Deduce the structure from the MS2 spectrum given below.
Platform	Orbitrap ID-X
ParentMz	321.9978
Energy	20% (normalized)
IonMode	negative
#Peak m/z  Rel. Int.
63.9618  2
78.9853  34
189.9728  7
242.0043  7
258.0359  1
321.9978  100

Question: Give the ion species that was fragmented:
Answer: [M-H]-
Question: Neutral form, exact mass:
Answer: 323.0053
Question: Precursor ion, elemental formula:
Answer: C11H13ClNO4S2-
Question: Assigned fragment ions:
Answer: 242.0043 C10H9ClNO2S-, 189.9728 C6H5ClNO2S-, 78.9853 CH3O2S-
Question: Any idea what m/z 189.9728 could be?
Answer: C6H5ClNO2S-
Question: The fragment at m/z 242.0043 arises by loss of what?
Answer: CH4O2S
Question: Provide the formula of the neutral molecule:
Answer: C11H14ClNO4S2
Question: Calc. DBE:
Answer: 5
Question: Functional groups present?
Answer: sulfone, sulfonamide, benzene ring, aryl chloride
Question: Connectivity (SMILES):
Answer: CC1(NS(=O)(=O)c2ccc(Cl)cc2)CCS(=O)(=O)C1
